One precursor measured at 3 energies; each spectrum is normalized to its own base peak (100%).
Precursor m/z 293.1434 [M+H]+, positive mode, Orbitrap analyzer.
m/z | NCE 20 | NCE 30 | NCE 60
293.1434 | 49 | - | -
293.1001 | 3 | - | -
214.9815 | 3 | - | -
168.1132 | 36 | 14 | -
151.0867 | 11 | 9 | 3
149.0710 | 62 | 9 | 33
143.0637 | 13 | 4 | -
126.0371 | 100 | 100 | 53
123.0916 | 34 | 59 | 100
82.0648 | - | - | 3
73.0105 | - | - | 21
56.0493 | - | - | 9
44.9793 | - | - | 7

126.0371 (C6H8NS+) rules the low-energy spectrum, and 123.0916 (C7H11N2+) rules the high-energy one.
Main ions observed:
168.1132 C8H14N3O+, 151.0867 C8H11N2O+, 149.0710 C8H9N2O+, 143.0637 C6H11N2S+, 126.0371 C6H8NS+, 123.0916 C7H11N2+
Empirical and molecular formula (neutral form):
C14H20N4OS
Structure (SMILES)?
Cn1nc(C)c(CC(=O)NC(C)c2nc(C)cs2)c1C
